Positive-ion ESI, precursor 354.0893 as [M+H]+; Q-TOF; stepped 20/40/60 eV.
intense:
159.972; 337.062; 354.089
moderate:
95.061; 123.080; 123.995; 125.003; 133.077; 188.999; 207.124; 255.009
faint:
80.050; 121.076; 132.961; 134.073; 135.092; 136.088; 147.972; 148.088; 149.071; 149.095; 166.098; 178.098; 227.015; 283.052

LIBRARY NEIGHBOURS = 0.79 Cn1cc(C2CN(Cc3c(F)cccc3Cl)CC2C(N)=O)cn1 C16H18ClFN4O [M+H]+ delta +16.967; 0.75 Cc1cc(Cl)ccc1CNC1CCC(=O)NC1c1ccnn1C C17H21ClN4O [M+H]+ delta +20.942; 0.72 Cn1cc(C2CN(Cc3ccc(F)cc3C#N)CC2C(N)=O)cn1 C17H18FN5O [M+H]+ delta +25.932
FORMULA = C15H17Cl2N5O
GROUPS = amide, tertiary amine, pyridine, pyrrolidine, pyrazole, aryl chloride
SMILES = Cn1cc(C2CN(Cc3ncc(Cl)cc3Cl)CC2C(N)=O)cn1
